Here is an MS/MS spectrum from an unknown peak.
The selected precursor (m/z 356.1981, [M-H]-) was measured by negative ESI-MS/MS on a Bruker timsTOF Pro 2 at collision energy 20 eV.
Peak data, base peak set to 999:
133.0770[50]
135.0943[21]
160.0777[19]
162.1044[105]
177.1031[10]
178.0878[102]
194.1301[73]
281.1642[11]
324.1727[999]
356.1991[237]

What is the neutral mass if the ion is [M-H]-? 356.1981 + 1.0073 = 357.2054 Da.
Of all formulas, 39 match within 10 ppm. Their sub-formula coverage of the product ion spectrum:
C11H29FN7O3P +0.1 ppm, 79%
C20H27N3O3 +0.4 ppm, 92%
C12H29ClFN7O2 -0.4 ppm, 78%
C13H27N9OS -1.5 ppm, 85%
C20H27N3O3 (+0.4 ppm, RDBE 9) gives the best fit to the product ions.
The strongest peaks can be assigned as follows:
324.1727 C19H22N3O2-, loss of methanol (CH4O)
194.1301 C10H16N3O-, loss of C10H10O2
178.0878 C10H12NO2-, loss of C10H14N2O
162.1044 C9H12N3-, loss of C11H14O3
133.0770 C8H9N2-, loss of C12H17NO3
Matched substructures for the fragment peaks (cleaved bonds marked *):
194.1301 *N1CC(OC)CC1c1nc(C)c(C)[nH]1
178.0878 *N(*)C(=O)CCc1cccc(OC)c1
162.1044 *C1CC(c2nc(C)c(C)[nH]2)N(*)C1
Identified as Cc1nc(C2CC(OC)CN2C(=O)CCc2cccc(OC)c2)[nH]c1C (molecular formula C20H27N3O3).
